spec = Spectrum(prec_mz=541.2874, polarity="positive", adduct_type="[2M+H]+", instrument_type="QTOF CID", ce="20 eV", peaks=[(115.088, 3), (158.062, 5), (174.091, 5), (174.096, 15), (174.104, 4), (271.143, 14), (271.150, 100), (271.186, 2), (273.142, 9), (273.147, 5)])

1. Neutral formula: C13H22N2O2S
2. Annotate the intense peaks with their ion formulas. 174.096 C8H16NOS+; 174.091 C11H12NO+
3. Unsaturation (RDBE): 4
4. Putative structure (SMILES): O=C(NCC1CC1)NC1CCOC2(CCSC2)C1
